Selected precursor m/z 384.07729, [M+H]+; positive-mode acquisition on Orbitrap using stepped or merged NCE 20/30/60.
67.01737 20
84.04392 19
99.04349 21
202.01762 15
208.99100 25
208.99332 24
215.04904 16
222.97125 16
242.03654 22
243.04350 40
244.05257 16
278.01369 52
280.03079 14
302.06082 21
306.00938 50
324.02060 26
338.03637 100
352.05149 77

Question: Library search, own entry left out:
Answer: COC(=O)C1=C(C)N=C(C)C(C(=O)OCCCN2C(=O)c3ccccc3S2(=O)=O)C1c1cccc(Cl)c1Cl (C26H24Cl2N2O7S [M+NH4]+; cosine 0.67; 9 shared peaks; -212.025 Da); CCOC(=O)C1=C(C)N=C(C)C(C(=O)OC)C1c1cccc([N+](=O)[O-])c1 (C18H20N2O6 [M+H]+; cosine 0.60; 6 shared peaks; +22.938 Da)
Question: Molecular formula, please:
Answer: C18H19Cl2NO4
Question: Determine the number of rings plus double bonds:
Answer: 9
Question: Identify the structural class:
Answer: Hydropyridines
Question: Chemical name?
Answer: felodipine
Question: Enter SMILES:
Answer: C1(c2cccc(Cl)c2Cl)C(C(=O)OC)=C(C)NC(C)=C1C(=O)OCC
